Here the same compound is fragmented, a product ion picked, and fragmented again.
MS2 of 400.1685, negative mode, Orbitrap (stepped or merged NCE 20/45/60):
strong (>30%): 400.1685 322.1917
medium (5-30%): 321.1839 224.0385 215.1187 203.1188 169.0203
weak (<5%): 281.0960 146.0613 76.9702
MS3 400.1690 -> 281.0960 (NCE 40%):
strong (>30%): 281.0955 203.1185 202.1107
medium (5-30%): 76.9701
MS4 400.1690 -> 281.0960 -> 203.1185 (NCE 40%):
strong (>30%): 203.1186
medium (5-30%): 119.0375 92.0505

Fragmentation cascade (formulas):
C21H26N3O3S- -(C8H9N)-> C13H17N2O3S- -(CH2O2S)-> C12H15N2O-
{"adduct": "[M-H]-", "formula": "C21H27N3O3S", "class": "Organooxygen compounds / Carbonyl compounds", "name": "N-[4-[1-[2-(6-methylpyridin-2-yl)ethyl]piperidine-4-carbonyl]phenyl]methanesulfonamide", "smiles": "O=S(C)(=O)Nc1ccc(C(=O)C2CCN(CCc3cccc(C)n3)CC2)cc1"}
